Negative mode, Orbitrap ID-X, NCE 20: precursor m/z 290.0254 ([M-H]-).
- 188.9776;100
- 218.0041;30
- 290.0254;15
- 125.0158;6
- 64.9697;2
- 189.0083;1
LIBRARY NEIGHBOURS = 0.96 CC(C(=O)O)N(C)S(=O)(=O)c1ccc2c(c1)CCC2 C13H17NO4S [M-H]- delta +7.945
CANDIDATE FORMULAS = C15H8F3NS (-1.0 ppm), C10H14NO5PS (-1.2 ppm), C7H12F3N3O2S2 (+1.3 ppm), C11H14ClNO4S (-1.8 ppm), C8H8F2N5O3P (-2.1 ppm); 26 CHNOPSFCl formulas within 5 ppm
FORMULA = C11H14ClNO4S
FRAGMENTS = 218.0041 C8H9ClNO2S-, 188.9776 C7H6ClO2S-, 125.0158 C7H6Cl-
SMILES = Cc1ccc(Cl)cc1S(=O)(=O)N(C)C(C)C(=O)O
NAME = (2S)-2-(N-methyl-5-chloro-2-methylbenzenesulfonamido)propanoic acid
